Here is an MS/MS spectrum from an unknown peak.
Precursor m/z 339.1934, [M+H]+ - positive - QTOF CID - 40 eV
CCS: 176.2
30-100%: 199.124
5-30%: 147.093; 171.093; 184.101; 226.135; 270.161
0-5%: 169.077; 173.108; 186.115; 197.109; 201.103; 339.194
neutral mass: 338.1855
precursor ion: C18H23N6O+
fragments: 270.161 C16H20N3O+; 226.135 C14H16N3+; 199.124 C13H15N2+; 184.101 C12H12N2+; 173.108 C11H13N2+; 171.093 C11H11N2+; 169.077 C11H9N2+; 147.093 C9H11N2+
formula: C18H22N6O
rdbe: 11
smiles: CCn1c(C2CCCN2C(=O)C(C)n2cncn2)nc2ccccc21
